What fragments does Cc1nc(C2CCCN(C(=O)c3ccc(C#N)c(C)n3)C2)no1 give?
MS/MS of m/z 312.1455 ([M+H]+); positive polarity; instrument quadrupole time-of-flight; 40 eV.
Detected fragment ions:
90.0338;0.08 109.0763;0.20 117.0449;1.00 119.0604;0.02 145.0398;0.12 160.0511;0.04 241.1095;0.03 252.1251;0.17 270.1360;0.07
